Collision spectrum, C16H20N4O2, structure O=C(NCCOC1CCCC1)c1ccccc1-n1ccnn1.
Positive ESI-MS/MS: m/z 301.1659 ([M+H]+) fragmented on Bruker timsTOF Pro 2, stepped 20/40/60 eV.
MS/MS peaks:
m/z: 77.0392, 89.0392, 91.0554, 92.0503, 102.0344, 104.0267, 116.0504, 118.0658, 119.0604, 120.0449, 143.0612, 144.0450, 161.0715, 163.0868, 172.0506, 187.0874, 205.0976, 233.1037, 273.1610, 301.1649
Height: 3, 24, 4, 4, 14, 7, 100, 22, 7, 8, 58, 77, 14, 4, 7, 72, 27, 13, 5, 11
